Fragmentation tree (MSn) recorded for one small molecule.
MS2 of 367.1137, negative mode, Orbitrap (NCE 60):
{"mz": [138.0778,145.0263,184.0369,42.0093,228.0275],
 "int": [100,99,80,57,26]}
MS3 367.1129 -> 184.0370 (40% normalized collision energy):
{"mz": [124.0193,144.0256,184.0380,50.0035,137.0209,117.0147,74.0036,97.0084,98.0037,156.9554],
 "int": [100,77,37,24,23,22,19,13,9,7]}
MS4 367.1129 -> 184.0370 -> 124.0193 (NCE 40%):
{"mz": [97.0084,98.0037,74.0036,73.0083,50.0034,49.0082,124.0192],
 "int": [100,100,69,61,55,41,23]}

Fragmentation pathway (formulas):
C15H14F3N6O2- -(C6H9N5O2)-> C9H5F3N- -(F3H3)-> C9H2N-
- Identify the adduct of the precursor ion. [M-H]-
- What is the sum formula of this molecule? C15H15F3N6O2
- Proposed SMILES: O=C(NCC(=O)N1CCCC1c1nn[nH]n1)c1ccc(C(F)(F)F)cc1
